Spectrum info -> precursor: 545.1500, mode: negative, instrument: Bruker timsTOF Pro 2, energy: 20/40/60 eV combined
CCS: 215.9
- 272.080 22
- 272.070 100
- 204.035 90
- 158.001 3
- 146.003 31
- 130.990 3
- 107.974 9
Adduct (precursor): [2M-H]-. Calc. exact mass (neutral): 273.0783. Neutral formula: C10H15N3O4S. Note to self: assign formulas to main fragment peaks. 272.070 C10H14N3O4S-; 158.001 C4H4N3O2S-; 146.003 C3H4N3O2S-; 130.990 C3H3N2O2S-. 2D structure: O=C(O)C1(CNS(=O)(=O)c2c[nH]cn2)CCCC1.
